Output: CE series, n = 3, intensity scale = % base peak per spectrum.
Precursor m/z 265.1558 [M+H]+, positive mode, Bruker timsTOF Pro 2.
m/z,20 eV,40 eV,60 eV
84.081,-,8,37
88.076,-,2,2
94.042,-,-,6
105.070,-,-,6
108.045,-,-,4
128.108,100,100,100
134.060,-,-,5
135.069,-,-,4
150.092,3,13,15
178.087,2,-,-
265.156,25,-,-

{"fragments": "150.092 C9H12NO+; 128.108 C7H14NO+; 84.081 C5H10N+", "formula": "C14H20N2O3", "smiles": "Oc1ccc(NC(=O)C(C)(C)N2CCOCC2)cc1"}
